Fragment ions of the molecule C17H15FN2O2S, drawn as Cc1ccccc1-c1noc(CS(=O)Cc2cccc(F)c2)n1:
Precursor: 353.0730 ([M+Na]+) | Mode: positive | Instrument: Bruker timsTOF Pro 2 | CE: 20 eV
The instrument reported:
s > 30 %: 244.0279 [C10H9N2NaO2S+]. m 5–30 %: 180.0015 [C7H6FNaOS+], 246.0238 [C10H8FN2NaOS+], 353.0740 [C17H15FN2NaO2S+]. w ≤ 5 %: 196.0623.
CCS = 178.3
